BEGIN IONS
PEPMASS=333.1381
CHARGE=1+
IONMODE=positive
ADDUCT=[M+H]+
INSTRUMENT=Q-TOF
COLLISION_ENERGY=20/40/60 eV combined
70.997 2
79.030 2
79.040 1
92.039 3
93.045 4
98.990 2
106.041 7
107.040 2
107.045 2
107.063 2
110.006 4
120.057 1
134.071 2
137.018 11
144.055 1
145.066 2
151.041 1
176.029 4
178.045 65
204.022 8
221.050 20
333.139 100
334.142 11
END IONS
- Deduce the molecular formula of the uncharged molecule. C16H20N4O2S
- Structure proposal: Cc1nc(-c2ncccn2)sc1C(=O)NC1CCC(CO)CC1
